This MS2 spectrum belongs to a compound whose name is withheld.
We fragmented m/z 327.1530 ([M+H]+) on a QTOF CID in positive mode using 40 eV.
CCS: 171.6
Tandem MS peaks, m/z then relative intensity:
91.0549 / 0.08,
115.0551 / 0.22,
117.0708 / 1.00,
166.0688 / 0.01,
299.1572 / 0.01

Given [M+H]+, one obtains M = 327.1530 - 1.0073 = 326.1457 Da.
For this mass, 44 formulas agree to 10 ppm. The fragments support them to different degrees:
C13H21F3N2O4 +1.2 ppm, 100%
C19H22N2OS +1.3 ppm, 100%
C11H18N8O4 +1.9 ppm, 100%
C16H20F2N2O3 +4.7 ppm, 100%
The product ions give C19H22N2OS and C11H18N8O4 the same support; formula: C19H22N2OS (+1.3 ppm, RDBE 10).
Peak-by-peak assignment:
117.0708 C9H9+, loss of C10H14N2OS
115.0551 C9H7+, loss of C10H16N2OS
91.0549 C7H7+, loss of C12H16N2OS
The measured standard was 4-(4-methyl-1,3-thiazol-2-yl)-1-(1-phenylcyclopropanecarbonyl)piperidine (C19H22N2OS), SMILES Cc1csc(C2CCN(C(=O)C3(c4ccccc4)CC3)CC2)n1.
